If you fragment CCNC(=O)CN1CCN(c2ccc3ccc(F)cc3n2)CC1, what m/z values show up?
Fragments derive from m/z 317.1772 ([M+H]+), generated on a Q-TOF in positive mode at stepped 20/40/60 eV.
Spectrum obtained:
peak,M/Z,I(rel),assignment
1,82.0657,2,C5H8N+
2,126.0342,3,C9H4N+
3,146.0402,34,C9H5FN+
4,162.0712,6,
5,163.0678,4,C9H8FN2+
6,187.0671,3,C11H8FN2+
7,189.0830,100,C11H10FN2+
8,215.0981,16,C13H12FN2+
9,244.1248,8,C14H15FN3+
10,317.1777,41,C17H22FN4O+
CCS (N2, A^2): 172.4
